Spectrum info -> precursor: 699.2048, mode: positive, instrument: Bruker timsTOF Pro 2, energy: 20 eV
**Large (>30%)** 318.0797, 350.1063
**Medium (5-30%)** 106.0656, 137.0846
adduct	[2M+H]+
formula	C17H19NO5S
smiles	COCc1cccc(NS(=O)(=O)c2ccc(CCC(=O)O)cc2)c1
